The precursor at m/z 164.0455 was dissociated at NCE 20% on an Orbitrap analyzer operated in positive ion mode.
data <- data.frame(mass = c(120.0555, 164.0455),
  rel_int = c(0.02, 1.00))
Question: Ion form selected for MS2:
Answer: [M+H]+
Question: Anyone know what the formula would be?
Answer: C7H5N3O2
Question: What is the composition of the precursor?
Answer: C7H6N3O2+
Question: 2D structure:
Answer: O=C(O)c1cccc2nncn12
Question: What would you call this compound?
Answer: [1,2,4]TRIAZOLO[4,3-A]PYRIDINE-5-CARBOXYLIC ACID
